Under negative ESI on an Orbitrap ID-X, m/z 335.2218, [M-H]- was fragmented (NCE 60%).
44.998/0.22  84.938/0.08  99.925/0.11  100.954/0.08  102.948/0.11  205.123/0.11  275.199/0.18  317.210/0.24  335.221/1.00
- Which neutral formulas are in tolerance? C14H33N4O3P (+0.1 ppm), C15H33ClN4O2 (-0.4 ppm), C21H33FS (+1.1 ppm), C20H32O4 (-2.9 ppm), C13H32N6O2S (-5.0 ppm); 8 CHNOPSFCl formulas within 5 ppm
- Which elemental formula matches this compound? C20H32O4
- Top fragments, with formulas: 317.210 C20H29O3-; 275.199 C18H27O2-; 205.123 C13H17O2-; 44.998 CHO2-
- Chemotaxonomic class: Prenol lipids / Diterpenoids
- Structure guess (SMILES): C=C1CCC2C(C)(C(=O)O)CCCC2(C)C1CCC(C)CC(=O)O
- Putative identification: Dihydroagathic acid
- Which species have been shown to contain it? Pinus sylvestris, Pinus merkusii, among others
